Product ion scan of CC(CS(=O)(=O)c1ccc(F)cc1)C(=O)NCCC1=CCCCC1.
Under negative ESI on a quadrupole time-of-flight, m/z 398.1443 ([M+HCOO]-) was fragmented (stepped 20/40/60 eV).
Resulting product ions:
strong (>30%): 158.9921 352.1380
medium (5-30%): 95.0300
